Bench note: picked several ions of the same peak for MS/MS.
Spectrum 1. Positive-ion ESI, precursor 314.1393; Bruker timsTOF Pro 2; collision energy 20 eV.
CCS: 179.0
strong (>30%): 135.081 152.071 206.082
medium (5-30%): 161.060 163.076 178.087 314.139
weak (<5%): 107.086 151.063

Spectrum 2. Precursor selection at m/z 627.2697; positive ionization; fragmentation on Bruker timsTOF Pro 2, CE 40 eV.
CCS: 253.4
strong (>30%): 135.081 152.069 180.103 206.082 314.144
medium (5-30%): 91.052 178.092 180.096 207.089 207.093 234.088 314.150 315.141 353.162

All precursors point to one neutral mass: 313.1320 from 314.1393 as [M+H]+; 313.1312 from 627.2697 as [2M+H]+.
1. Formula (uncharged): C18H19NO4
2. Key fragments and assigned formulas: from the [2M+H]+ precursor, 314.144 C18H20NO4+; 207.089 C11H13NO3+; 206.082 C11H12NO3+; 180.103 C10H14NO2+; 135.081 C9H11O+
3. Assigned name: N-(2,3-dihydro-1,4-benzodioxin-6-yl)-2-(4-methylphenoxy)propanamide
4. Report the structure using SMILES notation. c12cc(NC(=O)C(C)Oc3ccc(C)cc3)ccc1OCCO2
